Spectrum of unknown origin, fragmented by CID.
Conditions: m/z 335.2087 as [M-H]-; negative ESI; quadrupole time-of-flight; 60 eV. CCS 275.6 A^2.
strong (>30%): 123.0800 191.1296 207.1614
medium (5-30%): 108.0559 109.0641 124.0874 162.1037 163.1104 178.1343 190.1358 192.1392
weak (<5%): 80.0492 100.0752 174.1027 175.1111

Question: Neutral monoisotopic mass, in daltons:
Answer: 336.2161
Question: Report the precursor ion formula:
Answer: C17H27N4O3-
Question: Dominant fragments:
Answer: 207.1614 C11H19N4-, 192.1392 C12H18NO-, 191.1296 C10H15N4-, 190.1358 C11H16N3-, 178.1343 C10H16N3-, 124.0874 C6H10N3-, 123.0800 C8H11O-, 108.0559 C5H6N3-
Question: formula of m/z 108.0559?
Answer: C5H6N3-
Question: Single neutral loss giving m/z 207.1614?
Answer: C6H8O3
Question: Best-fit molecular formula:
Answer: C17H28N4O3
Question: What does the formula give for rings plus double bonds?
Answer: 6
Question: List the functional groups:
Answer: carboxylic acid, amide, piperidine
Question: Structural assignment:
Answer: C1CC(Cc2n[nH]c(C(C)C)n2)CCN1C(=O)C(C(=O)O)C(C)C
